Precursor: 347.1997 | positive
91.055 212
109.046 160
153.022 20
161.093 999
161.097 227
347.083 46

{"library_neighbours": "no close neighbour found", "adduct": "[M+H]+", "neutral_mass": "346.1917", "candidate_formulas": "C17H23FN6O (+2.0 ppm), C16H27F5O2 (-2.0 ppm), C17H31FN2S2 (+3.3 ppm), C19H29F3S (-5.2 ppm); 37 CHNOPSFCl formulas within 10 ppm", "formula": "C17H23FN6O", "fragments": "109.046 C7H6F+", "groups": "tertiary amine; urea; benzene ring; piperazine; aryl fluoride", "smiles": "n1cnc(C(C)NC(=O)N2CCN(Cc3cccc(F)c3)CC2)n1C", "instrument": "Bruker timsTOF Pro 2", "collision_energy": "stepped 20/40/60 eV", "ccs": "197.3"}
